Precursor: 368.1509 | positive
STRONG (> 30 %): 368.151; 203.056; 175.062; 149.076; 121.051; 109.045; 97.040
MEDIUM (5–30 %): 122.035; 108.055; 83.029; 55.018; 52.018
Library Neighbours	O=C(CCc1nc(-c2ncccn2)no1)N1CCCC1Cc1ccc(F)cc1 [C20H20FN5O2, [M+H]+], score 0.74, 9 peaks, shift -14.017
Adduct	[M+H]+
Candidate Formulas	C19H18FN5O2 (-2.3 ppm), C10H20F2N9O2P (-2.6 ppm), C14H21N7O3S (+2.6 ppm), C12H23F5N3O2P (-3.2 ppm), C11H25ClF3N5OS (+4.3 ppm); 41 CHNOPSFCl formulas within 5 ppm
Formula	C19H18FN5O2
Fragments	203.056 C9H7N4O2+; 175.062 C8H7N4O+; 149.076 C10H10F+; 122.035 C5H4N3O+; 121.051 C5H5N4+; 109.045 C7H6F+; 97.040 C4H5N2O+; 55.018 C3H3O+
Smiles	n1cccnc1-c1noc(CCC(=O)N2CCCC2c2cccc(F)c2)n1
Name	1-[2-(3-fluorophenyl)pyrrolidin-1-yl]-3-[3-(pyrimidin-2-yl)-1,2,4-oxadiazol-5-yl]propan-1-one
Instrument	Orbitrap ID-X, MSn scans merged into one pseudo-MS2
Collision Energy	stepped or merged NCE 20/30/40/60
